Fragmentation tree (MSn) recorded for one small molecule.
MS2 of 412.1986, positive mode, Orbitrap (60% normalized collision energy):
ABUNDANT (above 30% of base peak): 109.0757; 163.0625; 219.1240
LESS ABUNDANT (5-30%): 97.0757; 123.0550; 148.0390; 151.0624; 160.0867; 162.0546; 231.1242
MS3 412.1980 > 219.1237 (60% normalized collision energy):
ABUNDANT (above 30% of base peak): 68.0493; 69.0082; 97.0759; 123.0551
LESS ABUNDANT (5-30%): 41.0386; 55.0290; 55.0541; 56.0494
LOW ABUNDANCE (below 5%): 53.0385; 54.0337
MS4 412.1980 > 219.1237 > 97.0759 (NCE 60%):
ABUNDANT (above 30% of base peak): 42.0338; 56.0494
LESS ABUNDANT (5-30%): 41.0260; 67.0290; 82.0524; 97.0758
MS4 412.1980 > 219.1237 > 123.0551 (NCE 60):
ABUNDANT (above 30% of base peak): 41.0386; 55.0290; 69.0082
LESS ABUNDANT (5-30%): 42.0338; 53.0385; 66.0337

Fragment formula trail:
C21H26N5O4+ -(C10H11NO3)-> C11H15N4O+ -(C6H6N2O)-> C5H9N2+
C21H26N5O4+ -(C10H11NO3)-> C11H15N4O+ -(C5H8N2)-> C6H7N2O+
Question: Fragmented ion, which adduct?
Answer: [M+H]+
Question: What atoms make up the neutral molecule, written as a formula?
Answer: C21H25N5O4
Question: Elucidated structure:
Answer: COc1ccc(NC(=O)Cn2c(-n3nc(C)cc3C)nc(C)c(C)c2=O)c(OC)c1
